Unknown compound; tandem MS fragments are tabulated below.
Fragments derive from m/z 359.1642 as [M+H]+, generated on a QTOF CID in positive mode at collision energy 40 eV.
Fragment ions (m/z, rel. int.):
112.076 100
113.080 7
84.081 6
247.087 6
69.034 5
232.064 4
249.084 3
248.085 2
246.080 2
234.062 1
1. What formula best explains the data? C19H23ClN4O
2. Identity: 1-[2-({[2-(4-chlorophenyl)-6-methylpyrimidin-4-yl]methyl}(methyl)amino)ethyl]pyrrolidin-2-one
3. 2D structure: Cc1cc(CN(C)CCN2CCCC2=O)nc(-c2ccc(Cl)cc2)n1
